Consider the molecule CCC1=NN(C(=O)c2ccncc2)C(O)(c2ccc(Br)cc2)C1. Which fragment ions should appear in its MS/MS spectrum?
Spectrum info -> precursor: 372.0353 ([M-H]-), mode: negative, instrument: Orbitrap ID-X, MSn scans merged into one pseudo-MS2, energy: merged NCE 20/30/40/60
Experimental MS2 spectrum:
peak_mz | 41.0030 | 41.9982 | 57.0091 | 78.0346 | 78.9185 | 96.9291 | 121.0398 | 122.0238 | 136.0508 | 174.0545 | 196.9596 | 198.9389 | 326.0278 | 372.0328
INTENSITY | 3 | 50 | 4 | 16 | 100 | 2 | 40 | 16 | 7 | 3 | 27 | 8 | 2 | 26
assignment | C2HO- | CNO- | - | C5H4N- | Br- | - | C6H5N2O- | C6H4NO2- | - | - | C8H6BrO- | - | C16H13BrN3- | C17H15BrN3O2-
